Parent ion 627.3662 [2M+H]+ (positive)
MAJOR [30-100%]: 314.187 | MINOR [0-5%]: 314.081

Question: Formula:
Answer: C18H23N3O2
Question: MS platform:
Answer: Bruker timsTOF Pro 2
Question: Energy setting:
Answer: 20 eV
Question: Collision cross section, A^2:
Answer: 249.7
